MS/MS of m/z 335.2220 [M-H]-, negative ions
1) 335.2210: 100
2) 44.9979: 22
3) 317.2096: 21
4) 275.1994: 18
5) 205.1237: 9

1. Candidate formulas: C14H33N4O3P (+0.7 ppm), C18H34F2OS (-1.7 ppm), C21H33FS (+1.7 ppm), C20H32O4 (-2.3 ppm), C13H32N6O2S (-4.4 ppm); 8 CHNOPSFCl formulas within 5 ppm
2. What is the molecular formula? C20H32O4
3. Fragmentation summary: 317.2096 C20H29O3-; 275.1994 C18H27O2-; 44.9979 CHO2-
4. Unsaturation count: 5
5. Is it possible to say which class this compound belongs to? Prenol lipids / Diterpenoids
6. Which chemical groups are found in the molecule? carboxylic acid
7. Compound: Dihydroagathic acid
8. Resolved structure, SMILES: C=C1CCC2C(C)(C(=O)O)CCCC2(C)C1CCC(C)CC(=O)O
9. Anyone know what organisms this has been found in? Pinus sylvestris, Pinus merkusii, Pinus nigra and others
10. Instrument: Orbitrap ID-X
11. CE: NCE 60
